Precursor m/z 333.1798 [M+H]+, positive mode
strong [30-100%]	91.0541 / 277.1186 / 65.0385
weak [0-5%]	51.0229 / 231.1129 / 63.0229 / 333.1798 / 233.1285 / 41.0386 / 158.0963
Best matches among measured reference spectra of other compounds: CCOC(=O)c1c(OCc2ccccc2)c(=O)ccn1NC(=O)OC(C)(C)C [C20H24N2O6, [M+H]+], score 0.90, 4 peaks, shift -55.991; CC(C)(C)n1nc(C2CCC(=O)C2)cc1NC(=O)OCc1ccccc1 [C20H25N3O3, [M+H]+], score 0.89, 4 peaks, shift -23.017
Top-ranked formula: C18H24N2O4
Q: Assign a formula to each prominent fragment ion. 277.1186 C14H17N2O4+, 233.1285 C13H17N2O2+, 231.1129 C13H15N2O2+, 91.0541 C7H7+, 65.0385 C5H5+, 63.0229 C5H3+, 51.0229 C4H3+
Which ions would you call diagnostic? 91.0541 = benzyl/tropylium
Give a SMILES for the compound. CC(C)(C)OC(=O)N1CC2CC1C(C(=O)O)N2Cc1ccccc1
Instrument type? Orbitrap ID-X, MSn scans merged into one pseudo-MS2
Which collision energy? merged NCE 20/30/40/60
